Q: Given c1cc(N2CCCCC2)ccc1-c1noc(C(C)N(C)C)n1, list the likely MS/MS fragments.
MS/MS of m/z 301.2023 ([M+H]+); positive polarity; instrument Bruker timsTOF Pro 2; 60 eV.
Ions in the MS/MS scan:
70.0667 3 C4H8N+
72.0810 12 C4H10N+
77.0390 3 C6H5+
102.0340 6 C7H4N+
104.0502 12 C7H6N+
118.0528 2 C7H6N2+
119.0601 3 C7H7N2+
131.0608 100
145.0772 3 C9H9N2+
147.0560 4 C8H7N2O+
174.0667 6 C9H8N3O+
187.1236 5
CCS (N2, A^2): 184.7
